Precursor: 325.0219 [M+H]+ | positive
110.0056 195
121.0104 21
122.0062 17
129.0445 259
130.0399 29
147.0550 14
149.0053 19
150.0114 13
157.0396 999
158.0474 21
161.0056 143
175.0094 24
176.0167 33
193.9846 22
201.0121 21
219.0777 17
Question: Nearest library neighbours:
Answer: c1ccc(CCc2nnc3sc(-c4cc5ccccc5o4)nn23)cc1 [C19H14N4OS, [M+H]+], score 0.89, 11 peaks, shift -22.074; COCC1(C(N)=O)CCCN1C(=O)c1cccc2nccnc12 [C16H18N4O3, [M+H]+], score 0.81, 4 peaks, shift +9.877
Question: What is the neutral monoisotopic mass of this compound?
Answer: 324.0140
Question: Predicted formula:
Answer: C15H8N4OS2
Question: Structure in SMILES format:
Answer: c1ccsc1-c1nnc2sc(-c3cc4ccccc4o3)nn12
Question: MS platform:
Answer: Orbitrap ID-X
Question: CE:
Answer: 60% (normalized)
